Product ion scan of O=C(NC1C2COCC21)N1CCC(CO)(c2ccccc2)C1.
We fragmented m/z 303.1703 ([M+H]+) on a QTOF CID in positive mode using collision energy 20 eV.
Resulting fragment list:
strong (>30%): 143.087 [C11H11+] 158.097 [C11H12N+] 204.103 [C12H14NO2+] 91.055 [C7H7+] 186.092 [C12H12NO+]
medium (5-30%): 100.077 [C5H10NO+] 160.113 [C11H14N+] 303.171 [C17H23N2O3+] 117.070 [C9H9+] 131.086 [C10H11+]
weak (<5%): 161.097 [C11H13O+] 174.093 [C11H12NO+] 115.055 [C9H7+] 157.065 [C11H9O+] 178.123 [C11H16NO+] 143.049 [C10H7O+] 128.062 [C10H8+]
CCS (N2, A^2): 175.9
